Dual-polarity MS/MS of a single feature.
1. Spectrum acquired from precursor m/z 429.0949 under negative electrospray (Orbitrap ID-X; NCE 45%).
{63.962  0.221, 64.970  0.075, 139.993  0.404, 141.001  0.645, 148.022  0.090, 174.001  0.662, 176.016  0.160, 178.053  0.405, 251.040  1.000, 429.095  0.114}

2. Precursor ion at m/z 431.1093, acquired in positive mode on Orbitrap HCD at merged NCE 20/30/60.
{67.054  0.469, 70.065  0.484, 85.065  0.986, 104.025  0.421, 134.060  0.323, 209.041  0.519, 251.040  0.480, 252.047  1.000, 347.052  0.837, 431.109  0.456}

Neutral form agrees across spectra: 430.1022 from 429.0949 as [M-H]-, 430.1020 from 431.1093 as [M+H]+.
Write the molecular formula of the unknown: C21H22N2O4S2
What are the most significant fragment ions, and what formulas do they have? from the [M+H]+ precursor, 347.052 C16H15N2O3S2+, 252.047 C15H10NOS+, 85.065 C5H9O+, 70.065 C4H8N+, 67.054 C5H7+
Can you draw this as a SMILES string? CN(CC1CCCO1)S(=O)(=O)c1ccc(C(=O)Nc2ccc3sccc3c2)cc1
